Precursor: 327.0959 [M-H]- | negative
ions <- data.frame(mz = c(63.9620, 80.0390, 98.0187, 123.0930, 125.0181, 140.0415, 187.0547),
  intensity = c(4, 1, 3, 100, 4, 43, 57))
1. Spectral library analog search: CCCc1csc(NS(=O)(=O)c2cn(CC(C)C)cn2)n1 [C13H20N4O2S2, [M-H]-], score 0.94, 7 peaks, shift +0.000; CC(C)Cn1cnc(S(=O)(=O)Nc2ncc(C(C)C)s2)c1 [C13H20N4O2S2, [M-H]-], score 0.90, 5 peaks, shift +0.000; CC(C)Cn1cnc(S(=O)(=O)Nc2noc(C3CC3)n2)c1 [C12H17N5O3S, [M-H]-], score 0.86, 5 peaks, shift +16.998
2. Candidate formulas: C13H20N4O2S2 (+1.2 ppm), C11H19F6O2P (+1.5 ppm), C18H17FN2OS (-4.2 ppm), C13H12F4N6 (-8.5 ppm); 72 CHNOPSFCl formulas within 10 ppm
3. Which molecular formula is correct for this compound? C13H20N4O2S2
4. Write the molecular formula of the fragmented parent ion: C13H19N4O2S2-
5. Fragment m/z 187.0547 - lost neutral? C6H8N2S
6. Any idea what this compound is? 1-(2-methylpropyl)-N-[4-(propan-2-yl)-1,3-thiazol-2-yl]-1H-imidazole-4-sulfonamide
7. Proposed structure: CC(C)Cn1cnc(S(=O)(=O)Nc2nc(C(C)C)cs2)c1
8. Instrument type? Bruker timsTOF Pro 2
9. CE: 40 eV
10. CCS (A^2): 178.7
